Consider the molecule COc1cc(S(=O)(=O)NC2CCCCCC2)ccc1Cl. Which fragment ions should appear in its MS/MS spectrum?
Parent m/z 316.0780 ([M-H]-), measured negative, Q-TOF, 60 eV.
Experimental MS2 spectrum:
strong (>30%): 125.988 [C6H3ClO-]
medium (5-30%): 63.964 [O2S-] 141.981 153.011 153.015
weak (<5%): 140.998 189.951
Ion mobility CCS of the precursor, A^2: 174.4
